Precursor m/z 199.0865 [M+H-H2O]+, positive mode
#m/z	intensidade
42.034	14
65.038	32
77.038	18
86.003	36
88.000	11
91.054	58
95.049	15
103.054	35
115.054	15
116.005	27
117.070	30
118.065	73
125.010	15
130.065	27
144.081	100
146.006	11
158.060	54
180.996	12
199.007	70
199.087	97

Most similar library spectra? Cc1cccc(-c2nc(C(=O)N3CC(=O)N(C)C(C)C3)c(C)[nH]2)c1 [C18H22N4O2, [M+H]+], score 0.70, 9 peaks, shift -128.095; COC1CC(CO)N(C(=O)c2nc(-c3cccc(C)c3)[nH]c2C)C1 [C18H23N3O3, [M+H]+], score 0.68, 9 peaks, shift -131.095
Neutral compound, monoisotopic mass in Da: 216.0899
Which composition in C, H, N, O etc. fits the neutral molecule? C12H12N2O2
What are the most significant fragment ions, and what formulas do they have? 91.054 C7H7+; 77.038 C6H5+
Elucidated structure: Cc1cccc(-c2nc(C(=O)O)c(C)[nH]2)c1
MS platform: Orbitrap ID-X, MSn scans merged into one pseudo-MS2
Collision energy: stepped or merged NCE 20/40/45/60
